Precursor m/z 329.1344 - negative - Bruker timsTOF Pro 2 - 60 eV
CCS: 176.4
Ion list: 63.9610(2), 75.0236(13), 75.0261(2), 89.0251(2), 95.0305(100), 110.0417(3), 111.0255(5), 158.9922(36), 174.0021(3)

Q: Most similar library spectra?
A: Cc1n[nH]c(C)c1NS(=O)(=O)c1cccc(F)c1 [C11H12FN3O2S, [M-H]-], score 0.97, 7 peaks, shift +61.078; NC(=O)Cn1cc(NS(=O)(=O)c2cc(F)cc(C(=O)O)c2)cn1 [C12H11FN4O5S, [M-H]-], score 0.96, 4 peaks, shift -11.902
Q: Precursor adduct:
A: [M-H]-
Q: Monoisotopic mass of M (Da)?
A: 330.1413
Q: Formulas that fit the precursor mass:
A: C15H23FN2O3S (+1.0 ppm), C12H21F3N2O5 (+4.3 ppm), C18H22N2O2S (+4.5 ppm); 58 CHNOPSFCl formulas within 10 ppm
Q: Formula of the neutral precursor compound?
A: C15H23FN2O3S
Q: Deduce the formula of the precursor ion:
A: C15H22FN2O3S-
Q: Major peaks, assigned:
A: 158.9922 C6H4FO2S-; 95.0305 C6H4F-; 75.0236 C6H3-
Q: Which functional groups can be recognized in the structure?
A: tertiary amine; sulfonamide; benzene ring; morpholine; aryl fluoride
Q: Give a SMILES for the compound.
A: CC(C)C(CNS(=O)(=O)c1cccc(F)c1)N1CCOCC1
